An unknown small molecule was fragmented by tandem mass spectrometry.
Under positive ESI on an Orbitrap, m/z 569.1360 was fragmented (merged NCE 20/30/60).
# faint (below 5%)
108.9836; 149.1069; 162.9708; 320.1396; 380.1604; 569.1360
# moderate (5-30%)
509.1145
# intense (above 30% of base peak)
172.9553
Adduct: [M+H]+
Formula: C28H26Cl2N4O5
Name: Carotegrast methyl
Smiles: COC(=O)C(Cc1ccc(-n2c(=O)c3cc(N(C)C)ccc3n(C)c2=O)cc1)NC(=O)c1c(Cl)cccc1Cl
